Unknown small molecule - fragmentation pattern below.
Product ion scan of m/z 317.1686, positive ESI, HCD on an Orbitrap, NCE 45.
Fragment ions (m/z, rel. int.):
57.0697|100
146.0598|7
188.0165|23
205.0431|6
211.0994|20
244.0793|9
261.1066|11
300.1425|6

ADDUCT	[M+H]+
NEUTRAL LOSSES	C4H8 (butene) to 261.1066
FORMULA	C18H24N2OS
NAME	Tyrphostin AG 879
SMILES	CC(C)(C)c1cc(C=C(C#N)C(N)=S)cc(C(C)(C)C)c1O
